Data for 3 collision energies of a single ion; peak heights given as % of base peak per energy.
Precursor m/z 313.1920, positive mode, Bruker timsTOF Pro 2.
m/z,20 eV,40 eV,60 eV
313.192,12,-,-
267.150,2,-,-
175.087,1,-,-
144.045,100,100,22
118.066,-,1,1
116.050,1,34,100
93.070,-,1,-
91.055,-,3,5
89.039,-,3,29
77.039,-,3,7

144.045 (C9H6NO+) rules the low-energy spectrum, and 116.050 (C8H6N+) rules the high-energy one.
ADDUCT: [M+H]+
FRAGMENTS: 144.045 C9H6NO+; 116.050 C8H6N+; 89.039 C7H5+
FORMULA: C19H24N2O2
NAME: N-{3-ethoxyspiro[3.3]heptan-1-yl}-N-methylindolizine-2-carboxamide
SMILES: CCOC1CC(N(C)C(=O)c2cc3ccccn3c2)C12CCC2
